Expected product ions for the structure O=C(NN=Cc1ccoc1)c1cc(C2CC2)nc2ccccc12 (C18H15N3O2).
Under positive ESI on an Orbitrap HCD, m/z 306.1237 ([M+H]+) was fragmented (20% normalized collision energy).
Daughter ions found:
mz_array <- c(169.089, 170.096, 211.087, 213.102, 278.129, 306.124)
intensity_array <- c(2, 4, 3, 3, 10, 100)
